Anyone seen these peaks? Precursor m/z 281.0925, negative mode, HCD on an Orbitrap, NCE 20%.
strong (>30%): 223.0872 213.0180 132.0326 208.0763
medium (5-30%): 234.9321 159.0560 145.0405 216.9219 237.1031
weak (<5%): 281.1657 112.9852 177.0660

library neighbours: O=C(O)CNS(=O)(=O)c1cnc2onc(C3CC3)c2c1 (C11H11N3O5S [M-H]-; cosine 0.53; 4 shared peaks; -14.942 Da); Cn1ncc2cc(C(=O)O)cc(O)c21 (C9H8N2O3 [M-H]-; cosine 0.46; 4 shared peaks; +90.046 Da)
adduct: [M-H]-
candidate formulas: C11H15ClN6O (+0.7 ppm), C8H15F5N2O3 (-1.8 ppm), C11H14F4N2O2 (+2.3 ppm), C16H14N2O3 (-2.4 ppm); 16 CHNOPSFCl formulas within 5 ppm
formula: C16H14N2O3
precursor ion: C16H13N2O3-
fragments: 223.0872 C14H11N2O-; 208.0763 C14H10NO-; 132.0326 C7H4N2O-
